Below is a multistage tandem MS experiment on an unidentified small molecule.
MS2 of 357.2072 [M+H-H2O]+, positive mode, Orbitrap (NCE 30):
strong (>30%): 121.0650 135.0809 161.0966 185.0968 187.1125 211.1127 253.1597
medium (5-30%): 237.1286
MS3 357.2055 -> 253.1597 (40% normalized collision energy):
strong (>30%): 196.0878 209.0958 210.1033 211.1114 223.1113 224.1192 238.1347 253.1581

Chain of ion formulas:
C22H29O4+ -(C4H8O3)-> C18H21O+
{"formula": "C22H30O5", "class": "Steroids and steroid derivatives / Hydroxysteroids", "smiles": "C12=CC(=O)C=CC1(C)C1C(O)CC3(C)C(CCC3(O)C(=O)CO)C1CC2C", "name": "methylprednisolone"}
